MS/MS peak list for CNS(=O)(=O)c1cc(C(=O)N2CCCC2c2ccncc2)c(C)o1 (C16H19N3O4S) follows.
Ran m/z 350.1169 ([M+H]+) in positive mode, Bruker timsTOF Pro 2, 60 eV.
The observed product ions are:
dominant, >30%: [80.0498 [C5H6N+]; 130.0657 [C9H8N+]; 202.0169 [C7H8NO4S+]]
intermediate, 5-30%: [68.0496 [C4H6N+]; 78.0341 [C5H4N+]; 79.0413 [C5H5N+]; 93.0582 [C6H7N+]; 94.0652 [C6H8N+]; 97.0280; 106.0648 [C7H8N+]; 109.0293 [C6H5O2+]; 115.0551 [C9H7+]; 117.0574 [C8H7N+]; 118.0666 [C8H8N+]; 128.9658; 132.0817 [C9H10N+]; 145.0774 [C9H9N2+]; 147.0924 [C9H11N2+]; 157.0780; 171.0912 [C11H11N2+]]
